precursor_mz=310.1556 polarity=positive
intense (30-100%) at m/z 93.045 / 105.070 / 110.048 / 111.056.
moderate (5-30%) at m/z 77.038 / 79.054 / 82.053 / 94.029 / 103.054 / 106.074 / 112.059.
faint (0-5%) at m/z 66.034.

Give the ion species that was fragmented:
[M+H]+
Formulas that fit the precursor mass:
C18H19N3O2 (+1.9 ppm), C8H17F2N9O2 (+3.2 ppm), C15H23ClF3N (+3.9 ppm), C8H20FN9OS (-4.0 ppm), C13H25FNO4P (-7.1 ppm); 27 CHNOPSFCl formulas within 10 ppm
Which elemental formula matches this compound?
C18H19N3O2
Which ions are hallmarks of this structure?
77.038 = phenyl
Enter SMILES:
Cc1ccc(CC(=O)Nc2ncccc2OCCCC#N)cc1
Instrument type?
Bruker timsTOF Pro 2
Collision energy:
60 eV
CCS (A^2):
172.7
